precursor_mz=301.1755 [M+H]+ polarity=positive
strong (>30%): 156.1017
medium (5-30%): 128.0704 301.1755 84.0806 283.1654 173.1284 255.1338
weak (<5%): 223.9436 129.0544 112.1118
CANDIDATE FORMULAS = C14H24N2O5 (-1.0 ppm), C17H29ClS (+1.2 ppm), C20H22F2 (-2.4 ppm), C8H25N6O4P (+2.4 ppm); 11 CHNOPSFCl formulas within 5 ppm
FORMULA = C14H24N2O5
FRAGMENTS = 156.1017 C8H14NO2+, 128.0704 C6H10NO2+, 84.0806 C5H10N+
DIAGNOSTIC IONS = 84.0806 = tetrahydropyridinium (piperidine type)
SMILES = CCOC(=O)N1CCC(NC(=O)CC(C)CC(=O)O)CC1
NAME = 5-{[1-(ethoxycarbonyl)piperidin-4-yl]amino}-3-methyl-5-oxopentanoic acid
INSTRUMENT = Orbitrap ID-X
COLLISION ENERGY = NCE 15%
